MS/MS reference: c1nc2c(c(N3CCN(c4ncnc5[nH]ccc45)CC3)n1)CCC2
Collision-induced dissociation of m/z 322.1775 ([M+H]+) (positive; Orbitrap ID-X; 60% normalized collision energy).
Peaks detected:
strong (>30%)	187.0979
medium (5-30%)	118.0398; 161.0822; 162.1026
weak (<5%)	70.0649; 135.0915; 136.0504; 159.0666; 172.0744; 188.1184
